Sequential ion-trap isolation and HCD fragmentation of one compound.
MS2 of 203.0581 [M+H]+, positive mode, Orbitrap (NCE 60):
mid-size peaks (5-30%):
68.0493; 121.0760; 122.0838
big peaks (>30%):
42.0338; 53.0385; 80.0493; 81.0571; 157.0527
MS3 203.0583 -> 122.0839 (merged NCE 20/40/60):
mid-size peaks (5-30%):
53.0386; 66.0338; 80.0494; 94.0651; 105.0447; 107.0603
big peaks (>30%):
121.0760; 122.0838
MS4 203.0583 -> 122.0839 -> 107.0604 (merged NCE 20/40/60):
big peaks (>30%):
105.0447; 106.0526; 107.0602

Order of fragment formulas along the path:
C8H12ClN2O2+ -(CH2ClO2)-> C7H10N2+ -(CH3)-> C6H7N2+
FORMULA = C8H11ClN2O2
SMILES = Cc1nn(C(C)C(=O)O)c(C)c1Cl
NAME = 2-(4-chloro-3,5-dimethyl-1H-pyrazol-1-yl)propanoic acid
